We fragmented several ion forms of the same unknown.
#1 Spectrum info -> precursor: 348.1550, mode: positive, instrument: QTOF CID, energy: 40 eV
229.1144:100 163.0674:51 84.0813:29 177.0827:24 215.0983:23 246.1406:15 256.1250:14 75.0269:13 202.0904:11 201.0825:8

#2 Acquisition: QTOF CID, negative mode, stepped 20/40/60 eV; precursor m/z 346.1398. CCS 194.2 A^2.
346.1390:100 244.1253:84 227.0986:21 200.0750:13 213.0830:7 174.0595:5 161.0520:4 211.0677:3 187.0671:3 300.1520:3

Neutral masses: 347.1477 from 348.1550 as [M+H]+, 347.1471 from 346.1398 as [M-H]-.
formula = C18H22FN3OS
fragments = from the [M-H]- precursor, 244.1253 C14H15FN3-, 227.0986 C14H12FN2-, 213.0830 C13H10FN2-, 200.0750 C12H9FN2-, 174.0595 C10H7FN2-
smiles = CSC(C)C(=O)N1CCCCC1c1ncc(-c2cccc(F)c2)[nH]1
